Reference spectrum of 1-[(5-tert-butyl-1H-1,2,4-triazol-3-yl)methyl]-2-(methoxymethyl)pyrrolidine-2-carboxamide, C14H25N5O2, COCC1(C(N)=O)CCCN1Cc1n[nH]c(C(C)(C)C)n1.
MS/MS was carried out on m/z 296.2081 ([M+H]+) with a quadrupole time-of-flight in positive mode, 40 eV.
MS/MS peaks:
80.050:4 82.065:11 84.081:14 94.065:8 96.081:5 98.061:75 110.061:5 113.084:76 122.071:7 136.089:4 138.104:65 139.087:5 140.119:7 163.098:5 178.135:49 219.161:100 221.176:6 247.156:14 251.187:88
